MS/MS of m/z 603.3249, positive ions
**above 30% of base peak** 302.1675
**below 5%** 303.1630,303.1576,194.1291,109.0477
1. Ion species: [2M+H]+
2. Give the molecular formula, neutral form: C17H20FN3O
3. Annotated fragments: 194.1291 C10H16N3O+
4. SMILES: Cc1[nH]ncc1C(=O)N1CCC(Cc2ccc(F)cc2)CC1
5. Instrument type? Bruker timsTOF Pro 2
6. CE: 40 eV
7. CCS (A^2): 252.2
